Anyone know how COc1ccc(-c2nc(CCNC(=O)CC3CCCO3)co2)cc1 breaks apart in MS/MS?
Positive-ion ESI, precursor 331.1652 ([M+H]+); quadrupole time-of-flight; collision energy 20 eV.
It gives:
above 30% of base peak: 202.087 [C12H12NO2+], 331.166 [C18H23N2O4+] | 5-30%: 219.113 [C12H15N2O2+], 313.155 [C18H21N2O3+] | below 5%: 190.087 [C11H12NO2+]
CCS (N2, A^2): 181.9
